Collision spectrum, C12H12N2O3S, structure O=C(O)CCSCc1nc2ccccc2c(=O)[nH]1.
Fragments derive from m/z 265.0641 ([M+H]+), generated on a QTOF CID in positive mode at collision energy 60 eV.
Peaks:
strong (>30%): 77.038 [C6H5+] 102.034 119.037 120.045 129.045 [C8H5N2+] 130.030 [C8H4NO+] 132.045 160.064 [C9H8N2O+]
